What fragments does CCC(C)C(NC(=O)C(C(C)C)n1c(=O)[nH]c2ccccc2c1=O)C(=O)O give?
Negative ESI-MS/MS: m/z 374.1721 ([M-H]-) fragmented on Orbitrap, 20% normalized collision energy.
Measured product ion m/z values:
374.170 14 C19H24N3O5-
356.159 4 C19H22N3O4-
312.170 6 C18H22N3O2-
243.076 61 C13H11N2O3-
242.092 35 C13H12N3O2-
199.086 17 C12H11N2O-
130.086 100 C6H12NO2-
